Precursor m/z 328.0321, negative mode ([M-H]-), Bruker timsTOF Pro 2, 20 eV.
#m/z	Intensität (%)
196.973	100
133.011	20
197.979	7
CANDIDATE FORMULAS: C11H9F2N5O3S (-0.1 ppm), C7H14F3NO8S (+0.5 ppm), C13H15NO5S2 (+0.6 ppm), C14H14ClFNO3P (+3.0 ppm); 89 CHNOPSFCl formulas within 10 ppm
FORMULA: C13H15NO5S2
PRECURSOR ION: C13H14NO5S2-
SMILES: COC(=O)C(C)(CO)NS(=O)(=O)c1csc2ccccc12
